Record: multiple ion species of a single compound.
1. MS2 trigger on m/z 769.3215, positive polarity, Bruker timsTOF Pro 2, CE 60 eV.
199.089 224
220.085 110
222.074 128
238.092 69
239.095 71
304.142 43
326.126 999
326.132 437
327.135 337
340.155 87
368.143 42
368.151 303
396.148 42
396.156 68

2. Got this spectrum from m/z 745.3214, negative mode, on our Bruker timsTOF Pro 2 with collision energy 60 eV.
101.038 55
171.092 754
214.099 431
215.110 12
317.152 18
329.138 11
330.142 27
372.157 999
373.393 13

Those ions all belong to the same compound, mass 373.1661 from 769.3215 as [2M+Na]+, 373.1643 from 745.3214 as [2M-H]-.
1. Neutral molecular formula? C20H19N7O
2. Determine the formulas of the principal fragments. from the [2M-H]- precursor, 372.157 C20H18N7O-, 214.099 C12H12N3O-, 171.092 C11H11N2-
3. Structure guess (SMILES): Cc1ccc(-n2nc(C(=O)NC(c3ccccc3)c3nnn[nH]3)cc2C)cc1
4. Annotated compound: 5-methyl-1-(4-methylphenyl)-N-[phenyl(1H-1,2,3,4-tetrazol-5-yl)methyl]-1H-pyrazole-3-carboxamide
